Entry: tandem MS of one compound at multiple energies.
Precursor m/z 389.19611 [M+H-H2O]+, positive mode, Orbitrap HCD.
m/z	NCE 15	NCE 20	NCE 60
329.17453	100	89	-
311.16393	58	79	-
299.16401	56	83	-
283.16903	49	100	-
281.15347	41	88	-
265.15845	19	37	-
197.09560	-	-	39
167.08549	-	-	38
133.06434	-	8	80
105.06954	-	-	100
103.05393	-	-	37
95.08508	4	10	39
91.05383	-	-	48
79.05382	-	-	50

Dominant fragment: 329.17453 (C20H25O4+) at low energy, 105.06954 (C8H9+) at high energy.
formula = C22H30O7
smiles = C=C1C(=O)C23C(O)C1CCC2C12COC3(O)C(O)C1C(C)(C)CCC2OC(C)=O
name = Lasiokaurin
